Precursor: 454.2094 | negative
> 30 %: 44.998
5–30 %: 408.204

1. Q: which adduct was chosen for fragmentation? [M+HCOO]-
2. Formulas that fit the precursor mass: C22H27N5O3 (-0.5 ppm), C22H35NO2S2 (+0.7 ppm), C13H29FN9O3P (-0.7 ppm), C17H27F4N5O2 (+2.7 ppm), C12H28ClF4N9 (+4.8 ppm); 34 CHNOPSFCl formulas within 5 ppm
3. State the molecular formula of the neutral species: C22H27N5O3
4. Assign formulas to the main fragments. 408.204 C22H26N5O3-
5. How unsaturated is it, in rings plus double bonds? 12
6. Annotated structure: Cc1noc(-c2ccc(N3CCCC(C(=O)NC(C)CCc4ccco4)C3)nc2)n1
7. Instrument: Orbitrap ID-X
8. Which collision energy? NCE 20
